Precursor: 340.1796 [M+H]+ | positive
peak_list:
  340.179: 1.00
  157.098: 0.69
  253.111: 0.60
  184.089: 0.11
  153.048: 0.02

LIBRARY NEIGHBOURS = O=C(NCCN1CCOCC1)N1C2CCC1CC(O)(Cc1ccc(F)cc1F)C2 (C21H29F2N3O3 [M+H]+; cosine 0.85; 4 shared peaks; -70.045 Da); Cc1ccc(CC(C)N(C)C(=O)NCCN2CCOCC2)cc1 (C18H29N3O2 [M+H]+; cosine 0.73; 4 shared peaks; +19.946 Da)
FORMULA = C17H26ClN3O2
RDBE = 6
SMILES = CC(Cc1ccc(Cl)cc1)N(C)C(=O)NCCN1CCOCC1
INSTRUMENT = Bruker timsTOF Pro 2
COLLISION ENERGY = 20 eV
CCS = 172.5
